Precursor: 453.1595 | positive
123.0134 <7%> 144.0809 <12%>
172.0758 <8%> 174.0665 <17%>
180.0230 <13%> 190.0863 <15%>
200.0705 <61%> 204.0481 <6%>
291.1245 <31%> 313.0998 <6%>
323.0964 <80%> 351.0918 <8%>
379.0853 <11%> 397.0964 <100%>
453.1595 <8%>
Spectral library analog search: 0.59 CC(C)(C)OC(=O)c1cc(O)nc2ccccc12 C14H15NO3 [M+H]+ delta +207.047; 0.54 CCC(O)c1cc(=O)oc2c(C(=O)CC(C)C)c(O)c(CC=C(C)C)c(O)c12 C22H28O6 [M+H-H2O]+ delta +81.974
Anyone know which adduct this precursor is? [M+H]+
Monoisotopic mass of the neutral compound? 452.1518
Molecular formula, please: C23H24N4O4S
Exercise: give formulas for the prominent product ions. 397.0964 C19H17N4O4S+; 323.0964 C17H15N4OS+; 200.0705 C12H10NO2+
Tentative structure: CC(C)(C)OC(=O)CN1C(=O)C(Sc2nnc(-c3ccncc3)o2)CCc2ccccc21
Which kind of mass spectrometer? Orbitrap ID-X
CE: NCE 30
